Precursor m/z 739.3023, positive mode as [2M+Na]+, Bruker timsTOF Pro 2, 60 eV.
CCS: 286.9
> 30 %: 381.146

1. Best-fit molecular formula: C19H23ClN4O
